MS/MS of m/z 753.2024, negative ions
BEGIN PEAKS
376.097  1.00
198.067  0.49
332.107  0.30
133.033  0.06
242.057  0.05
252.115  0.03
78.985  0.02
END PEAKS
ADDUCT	[2M-H]-
FORMULA	C17H19N3O5S
FRAGMENTS	242.057 C12H8N3O3-, 198.067 C11H8N3O-, 133.033 C5H9O2S-
SMILES	CS(=O)(=O)C1(C(=O)NCc2cccc(-n3ccc(C(=O)O)n3)c2)CCC1
INSTRUMENT	Bruker timsTOF Pro 2
COLLISION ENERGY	stepped 20/40/60 eV
CCS	266.2
